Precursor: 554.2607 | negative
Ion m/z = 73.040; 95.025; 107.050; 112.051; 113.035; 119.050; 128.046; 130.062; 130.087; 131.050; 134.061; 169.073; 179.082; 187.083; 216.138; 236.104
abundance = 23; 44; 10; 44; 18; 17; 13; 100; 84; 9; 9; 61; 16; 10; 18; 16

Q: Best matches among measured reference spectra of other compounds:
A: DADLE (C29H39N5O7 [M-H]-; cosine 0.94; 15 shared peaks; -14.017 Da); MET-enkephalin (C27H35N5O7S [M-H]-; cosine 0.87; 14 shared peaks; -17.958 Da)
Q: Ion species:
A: [M-H]-
Q: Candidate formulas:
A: C24H39ClFN9OS (+1.6 ppm), C28H37N5O7 (-2.4 ppm), C22H40F6N3O4P (+3.4 ppm), C29H33N9O3 (-4.8 ppm); 157 CHNOPSFCl formulas within 5 ppm
Q: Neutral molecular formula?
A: C28H37N5O7
Q: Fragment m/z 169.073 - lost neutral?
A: C22H27NO5
Q: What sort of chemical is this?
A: Carboxylic acids and derivatives / Amino acids, peptides, and analogues
Q: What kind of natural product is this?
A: Amino acids and Peptides / Small peptides / Tripeptides
Q: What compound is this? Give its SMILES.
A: CC(C)CC(NC(=O)C(Cc1ccccc1)NC(=O)CNC(=O)CNC(=O)C(N)Cc1ccc(O)cc1)C(=O)O
Q: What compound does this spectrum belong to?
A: Leu-enkephalin
Q: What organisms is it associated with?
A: Mytilus edulis
Q: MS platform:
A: Orbitrap ID-X
Q: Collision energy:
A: NCE 60
